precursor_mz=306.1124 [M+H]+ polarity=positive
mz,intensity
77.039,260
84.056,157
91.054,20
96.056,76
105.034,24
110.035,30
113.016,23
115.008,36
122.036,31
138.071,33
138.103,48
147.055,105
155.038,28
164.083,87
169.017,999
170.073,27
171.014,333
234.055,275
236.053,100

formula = C14H16ClN5O
smiles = O=C(Nc1ccnn1CC1CC1)c1[nH]nc(C2CC2)c1Cl
instrument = Bruker timsTOF Pro 2
collision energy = 40 eV
ccs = 174.7
